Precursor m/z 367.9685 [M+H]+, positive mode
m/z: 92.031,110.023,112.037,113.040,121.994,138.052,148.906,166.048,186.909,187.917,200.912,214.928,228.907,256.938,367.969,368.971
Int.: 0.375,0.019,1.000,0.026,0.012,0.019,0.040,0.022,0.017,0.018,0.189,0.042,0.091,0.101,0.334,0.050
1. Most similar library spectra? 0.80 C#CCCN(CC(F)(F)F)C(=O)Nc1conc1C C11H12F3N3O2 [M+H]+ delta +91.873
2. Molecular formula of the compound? C11H9BrF3N3OS
3. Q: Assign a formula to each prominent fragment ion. 256.938 C8H6BrN2OS+; 228.907 C6H2BrN2OS+; 112.037 C3H5F3N+; 92.031 C3H4F2N+
4. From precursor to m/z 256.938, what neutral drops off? C3H4F3N
5. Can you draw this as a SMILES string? FC(F)(F)CN1CC(c2nc(-c3cc(Br)cs3)no2)C1
6. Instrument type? Bruker timsTOF Pro 2
7. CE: stepped 20/40/60 eV
8. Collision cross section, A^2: 178.0
